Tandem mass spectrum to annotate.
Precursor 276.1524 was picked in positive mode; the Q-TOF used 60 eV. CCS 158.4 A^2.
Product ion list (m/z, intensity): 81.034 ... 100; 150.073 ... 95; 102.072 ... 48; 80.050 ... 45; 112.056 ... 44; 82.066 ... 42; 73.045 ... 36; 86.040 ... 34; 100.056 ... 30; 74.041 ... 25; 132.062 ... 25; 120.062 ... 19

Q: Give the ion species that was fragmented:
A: [M+H]+
Q: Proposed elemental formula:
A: C12H19F2N3O2
Q: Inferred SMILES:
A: CCN(CCC#N)C(=O)CN1CC(F)(F)CC1CO
